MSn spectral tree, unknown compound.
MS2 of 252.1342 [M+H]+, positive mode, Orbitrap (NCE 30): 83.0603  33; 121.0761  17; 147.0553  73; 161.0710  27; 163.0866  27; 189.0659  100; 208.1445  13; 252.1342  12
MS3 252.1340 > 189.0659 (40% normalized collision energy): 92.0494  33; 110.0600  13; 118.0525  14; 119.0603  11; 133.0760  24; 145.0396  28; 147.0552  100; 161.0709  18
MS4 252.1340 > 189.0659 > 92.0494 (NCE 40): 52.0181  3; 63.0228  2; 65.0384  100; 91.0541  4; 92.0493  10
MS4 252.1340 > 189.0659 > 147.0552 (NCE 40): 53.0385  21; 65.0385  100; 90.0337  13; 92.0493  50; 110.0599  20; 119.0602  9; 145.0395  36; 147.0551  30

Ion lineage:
C12H18N3O3+ -(C2H9NO)-> C10H9N2O2+ -(C4H3NO2)-> C6H6N+
C12H18N3O3+ -(C2H9NO)-> C10H9N2O2+ -(C2H2O)-> C8H7N2O+
FORMULA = C12H17N3O3
SMILES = CCN1C(=O)CCC(C(=O)O)C1c1ccnn1C
